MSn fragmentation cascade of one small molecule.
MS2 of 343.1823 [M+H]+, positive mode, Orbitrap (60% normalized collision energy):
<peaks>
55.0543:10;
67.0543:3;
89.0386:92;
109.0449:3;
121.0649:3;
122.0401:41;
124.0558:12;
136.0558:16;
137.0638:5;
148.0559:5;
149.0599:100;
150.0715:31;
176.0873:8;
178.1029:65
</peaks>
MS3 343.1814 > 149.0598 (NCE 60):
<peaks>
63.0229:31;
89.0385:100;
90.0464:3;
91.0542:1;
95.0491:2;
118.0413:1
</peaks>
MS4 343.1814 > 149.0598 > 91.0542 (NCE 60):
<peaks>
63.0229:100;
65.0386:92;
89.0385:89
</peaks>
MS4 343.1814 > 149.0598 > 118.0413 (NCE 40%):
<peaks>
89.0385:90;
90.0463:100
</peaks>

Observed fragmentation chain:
C20H24FN2O2+ -(C11H15FN2)-> C9H9O2+ -(C2H2O2)-> C7H7+
C20H24FN2O2+ -(C11H15FN2)-> C9H9O2+ -(CH3O)-> C8H6O+
Top-ranked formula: C20H23FN2O2
What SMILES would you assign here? COCc1ccc(C(=O)NC2CCCN(c3ccccc3F)C2)cc1
